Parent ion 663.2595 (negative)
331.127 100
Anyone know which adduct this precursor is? [2M-H]-. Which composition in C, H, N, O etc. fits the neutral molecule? C18H18F2N2O2. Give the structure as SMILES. O=C(c1ccc(O)cc1F)N1CCC(Nc2ccc(F)cc2)CC1. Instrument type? Bruker timsTOF Pro 2. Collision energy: 60 eV. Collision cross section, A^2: 260.2.
